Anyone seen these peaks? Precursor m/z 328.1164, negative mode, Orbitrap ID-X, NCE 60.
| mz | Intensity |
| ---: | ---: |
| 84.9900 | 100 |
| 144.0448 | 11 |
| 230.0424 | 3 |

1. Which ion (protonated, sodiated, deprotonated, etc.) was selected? [M-H]-
2. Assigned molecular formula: C16H18F3NO3
3. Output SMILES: O=C(NC1CCC12CCOCC2)c1cccc(OC(F)(F)F)c1
